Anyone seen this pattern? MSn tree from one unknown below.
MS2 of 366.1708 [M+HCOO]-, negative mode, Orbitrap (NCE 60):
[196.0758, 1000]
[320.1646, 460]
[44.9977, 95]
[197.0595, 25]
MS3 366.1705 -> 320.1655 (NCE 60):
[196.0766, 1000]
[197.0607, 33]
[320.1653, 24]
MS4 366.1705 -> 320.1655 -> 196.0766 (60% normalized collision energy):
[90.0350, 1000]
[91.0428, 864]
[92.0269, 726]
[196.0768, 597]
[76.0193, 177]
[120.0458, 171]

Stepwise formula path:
C22H24NO4- -(CH2O2)-> C21H22NO2- -(C8H12O)-> C13H10NO-
FORMULA: C21H23NO2
SMILES: O=C(CCC1CCCC1)Nc1ccc(C(=O)c2ccccc2)cc1
